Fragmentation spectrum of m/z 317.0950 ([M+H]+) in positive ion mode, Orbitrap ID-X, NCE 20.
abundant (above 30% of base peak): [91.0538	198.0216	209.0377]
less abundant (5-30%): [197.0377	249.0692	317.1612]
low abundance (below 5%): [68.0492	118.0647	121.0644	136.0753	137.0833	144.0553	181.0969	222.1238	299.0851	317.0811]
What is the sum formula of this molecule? C16H16N2O3S
Top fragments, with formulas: 249.0692 C12H13N2O2S+; 209.0377 C9H9N2O2S+; 198.0216 C8H8NO3S+; 197.0377 C8H9N2O2S+; 121.0644 C8H9O+; 118.0647 C8H8N+; 91.0538 C7H7+
Structure, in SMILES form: Cc1cccc(S(=O)(=O)N2CC3C4C=CC(O4)C3C2)c1C#N
